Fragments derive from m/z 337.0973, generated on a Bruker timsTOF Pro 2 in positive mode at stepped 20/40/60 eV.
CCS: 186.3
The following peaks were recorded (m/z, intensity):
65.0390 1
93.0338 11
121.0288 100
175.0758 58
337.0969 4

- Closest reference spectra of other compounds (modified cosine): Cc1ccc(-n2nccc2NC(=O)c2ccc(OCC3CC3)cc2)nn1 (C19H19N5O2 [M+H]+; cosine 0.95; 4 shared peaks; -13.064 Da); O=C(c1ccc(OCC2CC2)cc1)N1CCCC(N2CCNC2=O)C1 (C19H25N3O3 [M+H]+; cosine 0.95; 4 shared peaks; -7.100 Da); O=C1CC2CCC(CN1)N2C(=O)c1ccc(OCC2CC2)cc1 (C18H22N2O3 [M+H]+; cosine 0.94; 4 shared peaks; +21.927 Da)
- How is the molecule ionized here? [M+H]+
- Formula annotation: C14H16N4O4S
- Proposed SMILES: CS(=O)(=O)c1nnc(NC(=O)c2ccc(OCC3CC3)cc2)[nH]1
- Proposed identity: 4-(cyclopropylmethoxy)-N-(5-methanesulfonyl-4H-1,2,4-triazol-3-yl)benzamide
